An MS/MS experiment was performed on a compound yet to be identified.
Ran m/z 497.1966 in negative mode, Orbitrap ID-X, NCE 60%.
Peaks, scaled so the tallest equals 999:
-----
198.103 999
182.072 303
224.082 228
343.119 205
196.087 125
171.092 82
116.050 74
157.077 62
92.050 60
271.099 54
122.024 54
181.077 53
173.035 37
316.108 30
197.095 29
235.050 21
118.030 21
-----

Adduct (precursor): [M-H]-. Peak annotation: 343.119 C20H15N4O2-; 224.082 C13H10N3O-; 198.103 C12H12N3-; 196.087 C12H10N3-; 182.072 C11H8N3-. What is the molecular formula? C32H26N4O2. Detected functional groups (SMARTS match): amide, benzene ring, imidazole. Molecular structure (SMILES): Cc1nc2c([nH]1)CCN(C(=O)c1ccc(NC(=O)c3ccccc3-c3ccccc3)cc1)c1ccccc1-2. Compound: Conivaptan.
